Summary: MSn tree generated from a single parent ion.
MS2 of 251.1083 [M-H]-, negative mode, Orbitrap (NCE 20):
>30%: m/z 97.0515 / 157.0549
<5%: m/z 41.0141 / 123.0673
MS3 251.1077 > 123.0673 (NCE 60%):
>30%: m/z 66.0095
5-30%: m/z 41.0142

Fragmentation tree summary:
C10H15N6S- -(C5H8N2S)-> C5H7N4-
{"formula": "C10H16N6S", "class": "Imidazoles", "smiles": "CN=C(NC#N)NCCSCc1nc[nH]c1C", "name": "cimetidine"}
